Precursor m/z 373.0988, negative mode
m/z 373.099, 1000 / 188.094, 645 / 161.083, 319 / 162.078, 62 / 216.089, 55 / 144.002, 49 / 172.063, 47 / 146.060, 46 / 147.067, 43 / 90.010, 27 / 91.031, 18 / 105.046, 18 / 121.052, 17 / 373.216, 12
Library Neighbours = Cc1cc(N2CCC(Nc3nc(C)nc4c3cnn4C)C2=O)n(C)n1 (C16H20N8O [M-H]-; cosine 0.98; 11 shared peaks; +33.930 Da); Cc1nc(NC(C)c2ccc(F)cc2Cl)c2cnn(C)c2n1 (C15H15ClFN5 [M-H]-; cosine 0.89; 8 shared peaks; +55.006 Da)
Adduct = [M-H]-
Formula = C17H16ClFN6O
Fragments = 188.094 C9H10N5-; 162.078 C7H8N5-; 161.083 C8H9N4-
Name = 1-(3-chloro-4-fluorophenyl)-3-({1,6-dimethyl-1H-pyrazolo[3,4-d]pyrimidin-4-yl}amino)pyrrolidin-2-one
Smiles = Cc1nc(NC2CCN(c3ccc(F)c(Cl)c3)C2=O)c2cnn(C)c2n1
Instrument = Bruker timsTOF Pro 2
Collision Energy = 20/40/60 eV combined
Ccs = 192.8
